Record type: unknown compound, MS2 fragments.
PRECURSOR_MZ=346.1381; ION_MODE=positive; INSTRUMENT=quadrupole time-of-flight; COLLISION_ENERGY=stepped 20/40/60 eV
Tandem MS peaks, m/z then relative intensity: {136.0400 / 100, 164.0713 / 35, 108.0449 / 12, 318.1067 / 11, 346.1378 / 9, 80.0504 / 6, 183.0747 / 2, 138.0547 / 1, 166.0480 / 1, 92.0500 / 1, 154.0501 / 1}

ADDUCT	[M+H]+
FORMULA	C15H18F3N3O3
SMILES	CCOc1nc(C)ccc1C(=O)N1CC(C(N)=O)C(C(F)(F)F)C1
